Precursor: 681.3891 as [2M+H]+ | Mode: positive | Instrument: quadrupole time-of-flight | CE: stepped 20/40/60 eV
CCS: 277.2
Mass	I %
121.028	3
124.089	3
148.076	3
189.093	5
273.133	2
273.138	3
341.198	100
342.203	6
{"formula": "C19H24N4O2", "fragments": "341.198 C19H25N4O2+; 189.093 C12H13O2+", "smiles": "CC(C)=CCOc1cccc(C(=O)N2CC(n3nc(C)nc3C)C2)c1"}
